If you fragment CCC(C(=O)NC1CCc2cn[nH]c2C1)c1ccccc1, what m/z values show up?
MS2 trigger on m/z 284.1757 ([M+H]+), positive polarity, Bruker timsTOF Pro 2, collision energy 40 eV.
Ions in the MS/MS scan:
       mz    height
===================
   77.039        24
   91.055        87
   94.066       100
  121.077       999
